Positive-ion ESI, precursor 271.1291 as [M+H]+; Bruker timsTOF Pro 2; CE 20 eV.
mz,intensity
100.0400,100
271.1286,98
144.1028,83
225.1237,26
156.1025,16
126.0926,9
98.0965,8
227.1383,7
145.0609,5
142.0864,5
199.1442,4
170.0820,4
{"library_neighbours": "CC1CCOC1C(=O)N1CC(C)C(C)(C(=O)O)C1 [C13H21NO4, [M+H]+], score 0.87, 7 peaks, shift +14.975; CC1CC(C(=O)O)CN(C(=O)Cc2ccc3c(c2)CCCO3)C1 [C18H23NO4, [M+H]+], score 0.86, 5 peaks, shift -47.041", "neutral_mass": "270.1216", "formula": "C12H18N2O5", "fragments": "227.1383 C11H19N2O3+, 225.1237 C11H17N2O3+, 156.1025 C8H14NO2+, 145.0609 C5H9N2O3+, 144.1028 C7H14NO2+, 126.0926 C7H12NO+, 100.0400 C4H6NO2+, 98.0965 C6H12N+", "rdbe": "5", "name": "4-methyl-1-(3-methyl-2-oxo-1,3-oxazolidine-4-carbonyl)piperidine-4-carboxylic acid", "smiles": "CN1C(=O)OCC1C(=O)N1CCC(C)(C(=O)O)CC1"}
